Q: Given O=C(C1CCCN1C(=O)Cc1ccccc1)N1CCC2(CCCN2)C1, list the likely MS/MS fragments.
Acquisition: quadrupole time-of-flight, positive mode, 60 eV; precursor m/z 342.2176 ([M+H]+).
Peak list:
70.0659:805 82.0654:26 91.0548:999 98.0971:29 110.0971:360 127.1237:65 216.1023:40
